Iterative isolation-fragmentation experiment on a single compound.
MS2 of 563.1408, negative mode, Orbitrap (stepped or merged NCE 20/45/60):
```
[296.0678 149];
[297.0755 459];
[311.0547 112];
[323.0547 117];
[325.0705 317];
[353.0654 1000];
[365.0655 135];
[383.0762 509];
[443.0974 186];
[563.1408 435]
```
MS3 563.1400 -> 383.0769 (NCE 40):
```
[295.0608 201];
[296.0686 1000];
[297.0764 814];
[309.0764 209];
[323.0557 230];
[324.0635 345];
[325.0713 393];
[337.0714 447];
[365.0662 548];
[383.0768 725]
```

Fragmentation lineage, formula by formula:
C26H27O14- -(C6H12O6)-> C20H15O8-
State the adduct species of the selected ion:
[M-H]-
Provide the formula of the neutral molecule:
C26H28O14
Compound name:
Vicenin 3
Resolved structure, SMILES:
C1OC(c2c(O)c(C3OC(CO)C(O)C(O)C3O)c(O)c3c(=O)cc(-c4ccc(O)cc4)oc23)C(O)C(O)C1O
